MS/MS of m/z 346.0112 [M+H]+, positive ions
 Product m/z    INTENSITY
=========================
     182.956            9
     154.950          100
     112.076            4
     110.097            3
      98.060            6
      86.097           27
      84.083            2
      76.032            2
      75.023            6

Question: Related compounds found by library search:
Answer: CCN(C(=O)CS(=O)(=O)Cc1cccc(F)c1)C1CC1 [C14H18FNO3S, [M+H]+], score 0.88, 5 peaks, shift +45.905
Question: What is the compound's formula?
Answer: C13H16BrNO3S
Question: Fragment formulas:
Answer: 154.950 C6H4Br+; 86.097 C5H12N+; 75.023 C6H3+
Question: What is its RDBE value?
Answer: 6
Question: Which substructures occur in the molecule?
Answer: amide, sulfone, benzene ring, aryl bromide
Question: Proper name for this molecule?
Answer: 2-(4-bromobenzenesulfonyl)-N-cyclopropyl-N-ethylacetamide
Question: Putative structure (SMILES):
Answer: CCN(C(=O)CS(=O)(=O)c1ccc(Br)cc1)C1CC1
Question: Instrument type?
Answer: Bruker timsTOF Pro 2
Question: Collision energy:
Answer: 60 eV
Question: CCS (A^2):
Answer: 165.7
